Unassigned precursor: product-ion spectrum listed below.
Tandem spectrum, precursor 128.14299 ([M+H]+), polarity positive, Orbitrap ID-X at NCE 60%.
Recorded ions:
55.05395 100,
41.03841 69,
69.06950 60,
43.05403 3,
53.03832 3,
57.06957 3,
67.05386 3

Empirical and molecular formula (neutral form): C8H17N. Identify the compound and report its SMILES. N1CCCCC1CCC. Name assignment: (S)-2-Propylpiperidine. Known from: Conium maculatum, Aloe viguieri, Conium chaerophylloides, Aloe ortholopha, among others.
